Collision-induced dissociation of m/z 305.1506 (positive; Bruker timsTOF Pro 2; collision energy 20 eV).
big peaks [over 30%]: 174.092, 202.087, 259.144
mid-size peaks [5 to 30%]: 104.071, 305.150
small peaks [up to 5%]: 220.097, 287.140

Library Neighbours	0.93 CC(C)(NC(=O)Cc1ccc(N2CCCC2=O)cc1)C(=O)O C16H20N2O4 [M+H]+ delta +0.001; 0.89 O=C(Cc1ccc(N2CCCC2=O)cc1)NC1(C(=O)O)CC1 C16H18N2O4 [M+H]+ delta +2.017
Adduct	[M+H]+
Neutral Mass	304.1423
Formula	C16H20N2O4
Fragments	287.140 C16H19N2O3+; 259.144 C15H19N2O2+; 202.087 C12H12NO2+; 174.092 C11H12NO+; 104.071 C4H10NO2+
Smiles	CCC(NC(=O)Cc1ccc(N2CCCC2=O)cc1)C(=O)O
